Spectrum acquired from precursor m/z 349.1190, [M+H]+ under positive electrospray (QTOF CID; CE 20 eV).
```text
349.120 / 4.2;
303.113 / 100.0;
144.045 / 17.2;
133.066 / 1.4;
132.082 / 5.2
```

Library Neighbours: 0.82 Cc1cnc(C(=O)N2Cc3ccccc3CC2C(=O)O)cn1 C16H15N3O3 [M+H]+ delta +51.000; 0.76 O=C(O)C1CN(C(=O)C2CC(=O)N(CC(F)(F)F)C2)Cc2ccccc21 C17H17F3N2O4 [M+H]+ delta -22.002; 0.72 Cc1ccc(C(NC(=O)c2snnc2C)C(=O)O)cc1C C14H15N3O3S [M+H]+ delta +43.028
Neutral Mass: 348.1110
Formula: C20H16N2O4
Fragments: 303.113 C19H15N2O2+; 144.045 C9H6NO+; 132.082 C9H10N+
Groups: carboxylic acid, amide, benzene ring
Smiles: O=C(O)C1Cc2ccccc2CN1C(=O)c1cc(-c2ccccc2)no1
